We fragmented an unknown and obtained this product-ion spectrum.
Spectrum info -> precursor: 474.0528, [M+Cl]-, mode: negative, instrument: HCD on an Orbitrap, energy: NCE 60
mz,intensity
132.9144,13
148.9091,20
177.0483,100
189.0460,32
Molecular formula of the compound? C19H19F2N3O3S2. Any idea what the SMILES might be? Cc1nn(CCNC(=O)c2ccccc2S(=O)(=O)C(F)F)c(C)c1-c1ccsc1.
